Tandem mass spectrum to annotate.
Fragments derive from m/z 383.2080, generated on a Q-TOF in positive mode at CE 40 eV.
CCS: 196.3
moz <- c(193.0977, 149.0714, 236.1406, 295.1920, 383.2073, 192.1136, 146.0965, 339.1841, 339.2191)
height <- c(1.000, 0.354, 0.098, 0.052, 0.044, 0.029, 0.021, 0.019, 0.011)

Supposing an [M+H]+ ion, M works out to 383.2080 - 1.0073 = 382.2007 Da.
Within 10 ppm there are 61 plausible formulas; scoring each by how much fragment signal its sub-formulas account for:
C21H26N4O3 +0.6 ppm, 100%
C15H27N8O2P +3.3 ppm, 100%
C19H31N2O4P -3.7 ppm, 100%
C20H31ClN2O3 -4.2 ppm, 100%
C14H23FN10O2 +4.6 ppm, 100%
Fragment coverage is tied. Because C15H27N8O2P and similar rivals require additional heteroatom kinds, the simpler C21H26N4O3 is chosen (+0.6 ppm; RDBE 11).
Subformula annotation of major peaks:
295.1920 C18H23N4+, loss of C3H4O3
236.1406 C12H18N3O2+, loss of C9H9NO
193.0977 C10H13N2O2+, loss of C11H14N2O
149.0714 C8H9N2O+, loss of C13H18N2O2
Final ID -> Cc1ccc(N2CCN(C(=O)c3nn(C)c4c3CC(C)OC4C)CC2=O)cc1 | C21H26N4O3
